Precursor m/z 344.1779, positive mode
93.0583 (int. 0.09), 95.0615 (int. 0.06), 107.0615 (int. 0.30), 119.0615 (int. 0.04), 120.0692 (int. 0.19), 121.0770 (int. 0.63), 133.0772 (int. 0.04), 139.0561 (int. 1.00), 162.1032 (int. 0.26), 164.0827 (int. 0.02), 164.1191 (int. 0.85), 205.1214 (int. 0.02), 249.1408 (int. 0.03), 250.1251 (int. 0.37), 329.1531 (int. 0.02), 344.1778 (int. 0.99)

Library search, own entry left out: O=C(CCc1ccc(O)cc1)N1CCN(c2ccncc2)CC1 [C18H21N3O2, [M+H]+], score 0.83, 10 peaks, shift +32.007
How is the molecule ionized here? [M+H]+
Neutral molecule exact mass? 343.1696
What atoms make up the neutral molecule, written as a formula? C19H22FN3O2
The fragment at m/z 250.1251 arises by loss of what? C5H6N2
What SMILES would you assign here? COc1ccc(CCC(=O)N2CCN(c3ccncc3)CC2)cc1F
MS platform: Bruker timsTOF Pro 2
Energy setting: 40 eV
CCS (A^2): 171.0
